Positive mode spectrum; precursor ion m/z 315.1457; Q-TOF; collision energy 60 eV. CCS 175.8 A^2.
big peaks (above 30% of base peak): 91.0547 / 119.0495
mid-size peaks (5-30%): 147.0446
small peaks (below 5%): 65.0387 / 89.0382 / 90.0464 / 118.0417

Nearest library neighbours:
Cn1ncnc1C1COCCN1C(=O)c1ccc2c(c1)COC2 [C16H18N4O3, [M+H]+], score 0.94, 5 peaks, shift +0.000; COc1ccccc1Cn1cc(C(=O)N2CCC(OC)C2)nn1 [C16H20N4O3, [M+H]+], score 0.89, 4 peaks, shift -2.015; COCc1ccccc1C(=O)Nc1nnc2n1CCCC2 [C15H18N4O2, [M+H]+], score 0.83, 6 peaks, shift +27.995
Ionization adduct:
[M+H]+
Chemical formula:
C16H18N4O3
Compute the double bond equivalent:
10
Best-matching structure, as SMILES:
COC1CN(C(=O)c2ccc3c(c2)COC3)CC1c1c[nH]nn1
